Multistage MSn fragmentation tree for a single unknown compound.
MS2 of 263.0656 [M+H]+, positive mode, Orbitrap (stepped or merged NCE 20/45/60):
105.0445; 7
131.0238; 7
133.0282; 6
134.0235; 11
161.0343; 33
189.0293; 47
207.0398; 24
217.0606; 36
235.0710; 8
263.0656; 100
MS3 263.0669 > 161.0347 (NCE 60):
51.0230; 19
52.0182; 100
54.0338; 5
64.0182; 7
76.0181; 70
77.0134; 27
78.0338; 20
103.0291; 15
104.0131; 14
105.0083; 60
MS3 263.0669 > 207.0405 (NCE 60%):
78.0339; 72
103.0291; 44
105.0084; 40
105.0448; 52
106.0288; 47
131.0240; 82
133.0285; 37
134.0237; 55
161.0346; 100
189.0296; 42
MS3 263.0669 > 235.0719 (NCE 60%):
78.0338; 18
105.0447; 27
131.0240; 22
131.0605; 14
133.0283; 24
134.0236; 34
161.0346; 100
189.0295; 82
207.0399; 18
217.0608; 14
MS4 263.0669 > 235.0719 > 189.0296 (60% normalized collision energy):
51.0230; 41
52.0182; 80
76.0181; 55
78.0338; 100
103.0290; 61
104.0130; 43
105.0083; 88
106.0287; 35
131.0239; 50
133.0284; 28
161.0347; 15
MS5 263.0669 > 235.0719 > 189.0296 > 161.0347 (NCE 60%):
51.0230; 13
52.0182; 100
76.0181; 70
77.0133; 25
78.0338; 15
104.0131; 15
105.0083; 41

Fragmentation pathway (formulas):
C12H11N2O5+ -(C4H6O3)-> C8H5N2O2+
C12H11N2O5+ -(C3H4O)-> C9H7N2O4+
C12H11N2O5+ -(CO)-> C11H11N2O4+ -(C2H6O)-> C9H5N2O3+ -(CO)-> C8H5N2O2+
1. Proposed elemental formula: C12H10N2O5
2. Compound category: Diazanaphthalenes / Benzodiazines
3. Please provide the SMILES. CCn1nc(C(=O)O)c(=O)c2cc3c(cc21)OCO3
4. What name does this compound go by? cinoxacin
